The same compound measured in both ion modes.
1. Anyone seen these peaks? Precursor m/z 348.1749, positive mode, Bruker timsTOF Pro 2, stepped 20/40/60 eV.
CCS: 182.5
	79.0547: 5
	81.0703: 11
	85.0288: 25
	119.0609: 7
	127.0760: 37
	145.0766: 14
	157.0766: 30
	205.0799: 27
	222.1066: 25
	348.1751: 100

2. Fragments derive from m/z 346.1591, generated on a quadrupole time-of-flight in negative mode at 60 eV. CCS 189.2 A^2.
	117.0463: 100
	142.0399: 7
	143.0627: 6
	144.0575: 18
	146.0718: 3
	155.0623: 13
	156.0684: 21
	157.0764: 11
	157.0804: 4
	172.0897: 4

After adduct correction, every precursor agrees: 347.1676 from 348.1749 as [M+H]+, 347.1664 from 346.1591 as [M-H]-.
FORMULA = C18H25N3O2S
FRAGMENTS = from the [M-H]- precursor, 157.0764 C10H9N2-; 156.0684 C10H8N2-; 155.0623 C10H7N2-; 144.0575 C8H6N3-; 117.0463 C7H5N2-
SMILES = c12ccccc1nc(C(CCSC)NC(=O)CCC1CCCO1)[nH]2
